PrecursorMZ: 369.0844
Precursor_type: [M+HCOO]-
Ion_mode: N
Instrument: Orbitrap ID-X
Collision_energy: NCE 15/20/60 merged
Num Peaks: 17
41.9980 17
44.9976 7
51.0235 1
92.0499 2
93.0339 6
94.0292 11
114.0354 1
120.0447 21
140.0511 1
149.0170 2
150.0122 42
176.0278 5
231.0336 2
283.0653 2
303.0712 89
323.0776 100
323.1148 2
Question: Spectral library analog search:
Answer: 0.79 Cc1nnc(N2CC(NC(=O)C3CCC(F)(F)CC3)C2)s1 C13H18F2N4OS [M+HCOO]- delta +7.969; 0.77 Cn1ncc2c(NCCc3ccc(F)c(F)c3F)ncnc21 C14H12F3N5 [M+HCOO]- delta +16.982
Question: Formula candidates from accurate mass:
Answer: C16H18ClFN2S (-0.4 ppm), C14H14F2N4OS (+1.7 ppm), C16H20O3S2 (+2.5 ppm), C13H16ClF3N2O2 (+3.0 ppm); 33 CHNOPSFCl formulas within 5 ppm
Question: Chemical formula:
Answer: C14H14F2N4OS
Question: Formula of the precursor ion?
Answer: C15H15F2N4O3S-
Question: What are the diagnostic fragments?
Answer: 41.9980 = cyanate
Question: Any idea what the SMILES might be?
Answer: c1(N2CC(NC(=O)C3CC(F)(F)C3)C2)ncnc2ccsc12
